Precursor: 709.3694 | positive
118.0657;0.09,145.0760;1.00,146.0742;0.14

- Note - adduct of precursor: [2M+H]+
- Chemical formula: C18H22N6O2
- Any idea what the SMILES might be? CC(=O)NC1(c2nc(C)no2)CCN(Cc2ccc3c(c2)ncn3C)C1
- MS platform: Bruker timsTOF Pro 2
- Energy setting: 60 eV
- Collision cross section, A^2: 253.1
